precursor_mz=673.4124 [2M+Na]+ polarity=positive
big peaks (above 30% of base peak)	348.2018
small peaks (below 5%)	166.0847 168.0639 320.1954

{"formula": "C15H27N5O3", "groups": "amide, tertiary amine, morpholine", "smiles": "CN(C)C(=O)COCC1CN(Cc2cnnn2C)CC(C)(C)O1", "name": "2-({6,6-dimethyl-4-[(1-methyl-1H-1,2,3-triazol-5-yl)methyl]morpholin-2-yl}methoxy)-N,N-dimethylacetamide", "instrument": "Bruker timsTOF Pro 2", "collision_energy": "stepped 20/40/60 eV", "ccs": "252.1"}
